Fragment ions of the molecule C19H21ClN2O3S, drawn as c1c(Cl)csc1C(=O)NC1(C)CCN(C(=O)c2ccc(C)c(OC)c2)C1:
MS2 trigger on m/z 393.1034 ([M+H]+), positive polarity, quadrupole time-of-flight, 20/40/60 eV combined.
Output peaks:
77.039 = 58 / 84.082 = 26 / 91.055 = 256 / 106.042 = 32 / 121.065 = 164 / 149.061 = 999 / 393.104 = 232
Ion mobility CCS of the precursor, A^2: 196.8
